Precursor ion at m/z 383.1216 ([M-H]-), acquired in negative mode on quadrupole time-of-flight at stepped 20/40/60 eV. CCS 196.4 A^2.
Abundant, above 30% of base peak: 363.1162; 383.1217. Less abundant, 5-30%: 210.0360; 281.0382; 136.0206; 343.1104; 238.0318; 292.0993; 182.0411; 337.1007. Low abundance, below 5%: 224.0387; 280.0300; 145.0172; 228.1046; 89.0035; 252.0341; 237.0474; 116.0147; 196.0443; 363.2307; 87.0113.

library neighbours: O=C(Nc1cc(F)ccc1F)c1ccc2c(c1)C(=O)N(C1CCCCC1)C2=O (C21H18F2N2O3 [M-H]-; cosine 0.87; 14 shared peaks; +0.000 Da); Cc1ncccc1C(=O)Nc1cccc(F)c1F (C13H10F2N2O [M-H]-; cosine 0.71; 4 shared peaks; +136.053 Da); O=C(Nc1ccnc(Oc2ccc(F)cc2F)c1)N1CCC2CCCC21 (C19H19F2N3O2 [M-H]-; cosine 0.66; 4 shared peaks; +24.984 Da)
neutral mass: 384.1285
formula: C21H18F2N2O3
fragments: 363.1162 C21H16FN2O3-; 281.0382 C15H6FN2O3-; 210.0360 C13H5FNO-
name: 2-cyclohexyl-N-(2,4-difluorophenyl)-1,3-dioxo-2,3-dihydro-1H-isoindole-5-carboxamide
smiles: O=C(Nc1ccc(F)cc1F)c1ccc2c(c1)C(=O)N(C1CCCCC1)C2=O
